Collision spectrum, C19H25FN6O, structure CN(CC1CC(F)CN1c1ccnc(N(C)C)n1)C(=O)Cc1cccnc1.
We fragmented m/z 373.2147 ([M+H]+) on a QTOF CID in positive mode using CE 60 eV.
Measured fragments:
# major (> 30 %)
122.072, 203.130, 120.045, 223.136, 92.050, 189.114
# moderate (5–30 %)
95.061, 109.064
CCS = 180.8
